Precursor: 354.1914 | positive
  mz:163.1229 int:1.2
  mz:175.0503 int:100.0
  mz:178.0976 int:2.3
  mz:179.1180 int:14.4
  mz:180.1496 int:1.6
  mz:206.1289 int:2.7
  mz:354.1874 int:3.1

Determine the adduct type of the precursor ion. [M+H]+. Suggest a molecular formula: C19H23N5O2. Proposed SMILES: c1(C2CCN(C(=O)c3ccc4[nH]c(=O)n(C)c4c3)CC2)cnn(CC)c1. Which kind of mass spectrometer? Orbitrap ID-X. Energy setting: NCE 30%.
